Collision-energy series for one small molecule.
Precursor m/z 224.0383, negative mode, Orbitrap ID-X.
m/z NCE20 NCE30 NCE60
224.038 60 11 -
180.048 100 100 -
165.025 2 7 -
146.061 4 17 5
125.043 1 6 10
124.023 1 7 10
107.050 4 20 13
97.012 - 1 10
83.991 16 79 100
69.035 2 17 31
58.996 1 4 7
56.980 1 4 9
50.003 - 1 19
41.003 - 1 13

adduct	[M-H]-
fragments	180.048 C9H10NOS-; 97.012 C5H5S-; 69.035 C4H5O-; 50.003 C3N-; 41.003 C2HO-
formula	C10H11NO3S
smiles	O=C(O)CN1C(=O)CCCc2sccc21
